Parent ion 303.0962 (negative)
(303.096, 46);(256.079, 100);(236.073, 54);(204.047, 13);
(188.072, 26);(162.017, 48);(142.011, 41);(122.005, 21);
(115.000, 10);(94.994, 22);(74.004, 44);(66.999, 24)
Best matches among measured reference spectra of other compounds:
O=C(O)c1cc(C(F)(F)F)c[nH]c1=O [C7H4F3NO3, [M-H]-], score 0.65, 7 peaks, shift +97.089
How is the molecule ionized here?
[M-H]-
Formula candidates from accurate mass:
C13H15F3N2O3 (0.0 ppm), C14H19F2O3P (-1.7 ppm), C17H18FO2P (+2.1 ppm), C16H14F2N2O2 (+3.8 ppm); 23 CHNOPSFCl formulas within 5 ppm
Identify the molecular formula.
C13H15F3N2O3
Which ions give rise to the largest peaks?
256.079 C12H12F2NO3-; 188.072 C11H10NO2-; 162.017 C6H3F3NO-; 142.011 C6H2F2NO-; 74.004 C5N-
SMILES:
COC1CCN(C(=O)c2cc(C(F)(F)F)c[nH]c2=O)CC1
Instrument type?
Orbitrap ID-X, MSn scans merged into one pseudo-MS2
Energy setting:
stepped or merged NCE 20/40/60
